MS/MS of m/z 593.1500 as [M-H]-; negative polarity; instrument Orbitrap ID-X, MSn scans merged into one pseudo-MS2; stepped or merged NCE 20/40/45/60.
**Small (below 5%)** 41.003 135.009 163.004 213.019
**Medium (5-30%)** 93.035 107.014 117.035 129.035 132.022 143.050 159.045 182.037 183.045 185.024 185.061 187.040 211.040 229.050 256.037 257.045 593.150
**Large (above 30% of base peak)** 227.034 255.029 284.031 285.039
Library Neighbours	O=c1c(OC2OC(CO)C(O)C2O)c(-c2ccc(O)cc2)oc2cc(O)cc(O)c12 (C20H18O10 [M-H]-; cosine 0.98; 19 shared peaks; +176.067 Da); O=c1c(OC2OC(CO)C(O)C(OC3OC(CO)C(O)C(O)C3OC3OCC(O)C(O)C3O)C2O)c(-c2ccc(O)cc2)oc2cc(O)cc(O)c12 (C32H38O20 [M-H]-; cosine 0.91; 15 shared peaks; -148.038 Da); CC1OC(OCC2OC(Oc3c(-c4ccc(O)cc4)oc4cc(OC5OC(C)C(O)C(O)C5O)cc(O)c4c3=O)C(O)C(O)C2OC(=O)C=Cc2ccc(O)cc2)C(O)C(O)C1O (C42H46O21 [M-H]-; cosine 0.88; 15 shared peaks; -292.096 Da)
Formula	C27H30O15
Fragments	285.039 C15H9O6-, 284.031 C15H8O6-, 257.045 C14H9O5-, 255.029 C14H7O5-, 107.014 C6H3O2-
Class	Phenylpropanoids and polyketides > Flavonoids > Flavonoid glycosides
Np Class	Shikimates and Phenylpropanoids > Flavonoids
Smiles	CC1OC(OC2C(O)C(CO)OC(Oc3c(-c4ccc(O)cc4)oc4cc(O)cc(O)c4c3=O)C2O)C(O)C(O)C1O
Name	3''-O-L-Rhamnopyranosylastragalin
Reported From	Peltophorum pterocarpum, Justicia laevilinguis and others
